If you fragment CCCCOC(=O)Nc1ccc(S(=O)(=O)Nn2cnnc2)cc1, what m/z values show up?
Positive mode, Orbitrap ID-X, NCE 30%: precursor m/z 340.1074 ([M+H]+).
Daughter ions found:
**30-100%** 57.0696 [C4H9+] 70.0396 [C2H4N3+] 107.0600
**5-30%** 151.0498 207.1126
**0-5%** 41.0384 [C3H5+] 163.1226 340.1071 [C13H18N5O4S+]
